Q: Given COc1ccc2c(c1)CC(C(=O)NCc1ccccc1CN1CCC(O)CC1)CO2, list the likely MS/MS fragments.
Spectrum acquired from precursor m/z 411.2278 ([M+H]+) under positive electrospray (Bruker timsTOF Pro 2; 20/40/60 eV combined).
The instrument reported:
77.039	3	C6H5+
79.054	2	C6H7+
91.054	4	C7H7+
93.070	7	C7H9+
103.055	4	C8H7+
105.070	15	C8H9+
118.066	4	C8H8N+
120.081	84	C8H10N+
135.081	15	C9H11O+
163.076	30	C10H11O2+
204.139	5	C13H18NO+
310.144	8	C19H20NO3+
411.229	100	C24H31N2O4+
CCS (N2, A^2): 194.7
